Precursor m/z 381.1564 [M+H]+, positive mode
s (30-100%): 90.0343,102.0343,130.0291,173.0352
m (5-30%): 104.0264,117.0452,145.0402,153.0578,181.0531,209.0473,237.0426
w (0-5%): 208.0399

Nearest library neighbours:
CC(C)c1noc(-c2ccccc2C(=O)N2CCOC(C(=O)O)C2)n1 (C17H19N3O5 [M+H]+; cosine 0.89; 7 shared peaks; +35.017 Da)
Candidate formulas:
C16H29Cl2F3O2 (-1.4 ppm), C20H20N4O4 (+1.8 ppm), C14H29N4O2PS2 (+5.7 ppm); 110 CHNOPSFCl formulas within 10 ppm
Neutral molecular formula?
C20H20N4O4
Main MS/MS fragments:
173.0352 C9H5N2O2+, 130.0291 C8H4NO+, 90.0343 C6H4N+
Which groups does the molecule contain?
amide; methoxy; benzene ring
Please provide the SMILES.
COc1ccc(C(N)=O)cc1NC(=O)c1ccccc1-c1nc(C(C)C)no1
Which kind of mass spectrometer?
Bruker timsTOF Pro 2
Which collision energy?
60 eV
CCS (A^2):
190.6
